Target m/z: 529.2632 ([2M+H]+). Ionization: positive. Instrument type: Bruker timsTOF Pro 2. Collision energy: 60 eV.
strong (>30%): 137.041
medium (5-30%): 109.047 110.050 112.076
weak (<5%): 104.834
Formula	C14H17FN2O2
Fragments	112.076 C6H10NO+
Smiles	Cc1ccc(F)cc1C(=O)N1CC(C)C(C(N)=O)C1
